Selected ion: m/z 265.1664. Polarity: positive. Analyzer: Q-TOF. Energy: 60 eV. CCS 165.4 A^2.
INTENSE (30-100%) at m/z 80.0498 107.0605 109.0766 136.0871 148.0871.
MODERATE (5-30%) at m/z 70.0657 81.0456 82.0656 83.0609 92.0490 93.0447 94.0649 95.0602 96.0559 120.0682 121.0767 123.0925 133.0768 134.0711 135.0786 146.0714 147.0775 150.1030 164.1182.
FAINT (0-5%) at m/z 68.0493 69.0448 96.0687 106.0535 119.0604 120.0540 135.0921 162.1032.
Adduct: [M+H]+
Formula: C13H20N4O2
Fragments: 148.0871 C8H10N3+; 136.0871 C7H10N3+; 109.0766 C6H9N2+; 107.0605 C6H7N2+; 80.0498 C5H6N+
Smiles: C(COC)N1CCN(c2nc(C)cnc2C)CC1=O
